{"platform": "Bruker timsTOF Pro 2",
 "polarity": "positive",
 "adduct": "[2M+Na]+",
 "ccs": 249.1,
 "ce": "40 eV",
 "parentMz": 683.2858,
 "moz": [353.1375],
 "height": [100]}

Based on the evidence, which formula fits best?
C20H18N4O
PRECURSOR_FORMULA:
C40H36N8NaO2+
